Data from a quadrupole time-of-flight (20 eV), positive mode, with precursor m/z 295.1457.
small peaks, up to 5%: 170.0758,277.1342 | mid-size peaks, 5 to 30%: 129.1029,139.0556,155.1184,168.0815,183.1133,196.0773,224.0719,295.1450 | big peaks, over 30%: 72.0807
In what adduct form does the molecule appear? [M+H]+. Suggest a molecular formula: C15H19FN2O3. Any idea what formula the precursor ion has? C15H20FN2O3+. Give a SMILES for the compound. CC(Oc1cccc(F)c1)C(=O)NCC(=O)N1CCCC1.
